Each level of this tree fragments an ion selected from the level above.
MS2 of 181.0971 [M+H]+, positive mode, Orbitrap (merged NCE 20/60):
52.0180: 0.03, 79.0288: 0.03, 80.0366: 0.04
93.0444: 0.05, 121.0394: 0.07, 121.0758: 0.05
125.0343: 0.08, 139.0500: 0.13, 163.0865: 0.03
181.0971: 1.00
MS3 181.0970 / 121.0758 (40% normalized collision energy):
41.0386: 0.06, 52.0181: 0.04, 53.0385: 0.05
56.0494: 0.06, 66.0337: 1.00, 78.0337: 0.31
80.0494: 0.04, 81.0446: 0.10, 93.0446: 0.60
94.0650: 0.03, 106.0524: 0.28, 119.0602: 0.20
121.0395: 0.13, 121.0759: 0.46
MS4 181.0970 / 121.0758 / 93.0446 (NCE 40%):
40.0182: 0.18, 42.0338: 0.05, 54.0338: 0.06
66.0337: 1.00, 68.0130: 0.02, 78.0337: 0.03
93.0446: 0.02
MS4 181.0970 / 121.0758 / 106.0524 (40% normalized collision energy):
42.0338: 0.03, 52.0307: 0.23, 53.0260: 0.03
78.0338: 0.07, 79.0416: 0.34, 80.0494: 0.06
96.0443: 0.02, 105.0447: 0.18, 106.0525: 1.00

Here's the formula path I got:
C9H13N2O2+, minus C2H4O2 gives C7H9N2+, minus C2H4 gives C5H5N2+
C9H13N2O2+, minus C2H4O2 gives C7H9N2+, minus CH3 gives C6H6N2+
Formula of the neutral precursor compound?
C9H12N2O2
Best-matching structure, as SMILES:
CC1CCc2nc(C(=O)O)cn2C1
